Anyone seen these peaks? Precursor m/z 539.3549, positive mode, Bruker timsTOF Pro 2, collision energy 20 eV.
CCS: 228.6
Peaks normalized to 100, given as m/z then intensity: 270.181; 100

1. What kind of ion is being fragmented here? [2M+H]+
2. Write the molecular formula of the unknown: C13H23N3O3
3. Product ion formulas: 270.181 C13H24N3O3+
4. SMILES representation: CN1CC(NC(=O)NCC2CCC(C)(C)O2)CC1=O
